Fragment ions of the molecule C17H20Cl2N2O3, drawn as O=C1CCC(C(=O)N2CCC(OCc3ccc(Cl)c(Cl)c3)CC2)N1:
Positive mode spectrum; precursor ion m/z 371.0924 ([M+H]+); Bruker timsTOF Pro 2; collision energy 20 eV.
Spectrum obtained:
158.977 999
371.093 708
242.014 630
260.062 152
84.045 56
102.092 44
195.113 28
